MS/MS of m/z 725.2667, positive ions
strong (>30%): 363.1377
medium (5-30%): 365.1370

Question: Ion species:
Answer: [2M+H]+
Question: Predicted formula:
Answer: C18H22N2O4S
Question: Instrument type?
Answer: Bruker timsTOF Pro 2
Question: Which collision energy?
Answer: 20 eV
Question: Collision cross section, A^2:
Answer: 260.5
